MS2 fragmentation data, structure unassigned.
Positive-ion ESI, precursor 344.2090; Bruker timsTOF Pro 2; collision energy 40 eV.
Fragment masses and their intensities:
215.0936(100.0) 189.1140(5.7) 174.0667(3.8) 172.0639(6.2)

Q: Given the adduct [M+H]+, what is the neutral mass? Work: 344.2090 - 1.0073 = 343.2017 Da.
Within 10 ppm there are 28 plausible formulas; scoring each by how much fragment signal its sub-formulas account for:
C16H30N3O3P -2.2 ppm, 97%
C18H25N5O2 +2.6 ppm, 100%
C17H30ClN3O2 -2.7 ppm, 97%
The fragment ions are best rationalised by C18H25N5O2 (delta +2.6 ppm, RDBE 9).
Working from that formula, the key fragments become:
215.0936 C11H11N4O+, loss of C7H15NO
189.1140 C10H13N4+, loss of C8H13NO2
174.0667 C9H8N3O+, loss of C9H18N2O
Identification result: 3-[6-(3,5-dimethyl-1H-pyrazol-1-yl)pyridin-3-yl]-1-[2-(oxan-2-yl)ethyl]urea (C18H25N5O2) with SMILES Cc1cc(C)n(-c2ccc(NC(=O)NCCC3CCCCO3)cn2)n1.
